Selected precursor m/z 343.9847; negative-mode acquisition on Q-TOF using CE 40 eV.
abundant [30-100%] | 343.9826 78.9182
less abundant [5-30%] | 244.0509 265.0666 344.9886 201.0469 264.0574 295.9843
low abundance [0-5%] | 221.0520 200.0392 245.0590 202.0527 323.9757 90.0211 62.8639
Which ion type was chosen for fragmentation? [M-H]-
Neutral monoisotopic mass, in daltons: 344.9913
What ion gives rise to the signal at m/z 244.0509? C15H6N3O-
Formula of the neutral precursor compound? C15H9BrFN3O
Unsaturation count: 12
Which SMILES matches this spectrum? c12ccncc1nc(C=Cc1ccc(Br)c(F)c1)[nH]c2=O
